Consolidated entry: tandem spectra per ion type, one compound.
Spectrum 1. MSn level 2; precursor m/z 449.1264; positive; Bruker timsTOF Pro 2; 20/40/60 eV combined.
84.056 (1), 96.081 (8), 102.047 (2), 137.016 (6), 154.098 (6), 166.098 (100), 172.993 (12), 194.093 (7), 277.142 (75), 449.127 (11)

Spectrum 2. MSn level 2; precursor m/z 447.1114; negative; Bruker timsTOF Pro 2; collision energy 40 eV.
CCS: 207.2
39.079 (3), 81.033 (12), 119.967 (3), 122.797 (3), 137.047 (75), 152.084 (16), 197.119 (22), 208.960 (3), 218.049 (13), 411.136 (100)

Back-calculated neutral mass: 448.1191 from 449.1264 as [M+H]+, 448.1187 from 447.1114 as [M-H]-.
FORMULA: C20H22Cl2N6O2
FRAGMENTS: from the [M+H]+ precursor, 172.993 C8H7Cl2+; 154.098 C7H12N3O+; 137.016 C8H6Cl+
SMILES: CC(c1cc(Cl)ccc1Cl)n1nccc1NC(=O)Cn1nc2n(c1=O)CCCCC2
